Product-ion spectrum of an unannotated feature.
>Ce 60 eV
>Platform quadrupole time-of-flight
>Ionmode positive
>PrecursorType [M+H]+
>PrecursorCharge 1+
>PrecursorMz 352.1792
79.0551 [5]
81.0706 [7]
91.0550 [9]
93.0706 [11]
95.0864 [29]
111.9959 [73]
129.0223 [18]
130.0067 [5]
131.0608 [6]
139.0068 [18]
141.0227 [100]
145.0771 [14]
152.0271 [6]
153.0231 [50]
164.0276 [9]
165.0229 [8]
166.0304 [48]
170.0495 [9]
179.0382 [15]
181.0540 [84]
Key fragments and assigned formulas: 181.0540 C9H10ClN2+, 141.0227 C6H6ClN2+, 111.9959 C5H3ClN+
Neutral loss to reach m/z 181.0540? C9H17NO2
Neutral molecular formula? C18H26ClN3O2
Q: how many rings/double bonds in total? 7
Enter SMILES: CCC1CC(CC(=O)NC2CCN(c3ncccc3Cl)C2)CCO1
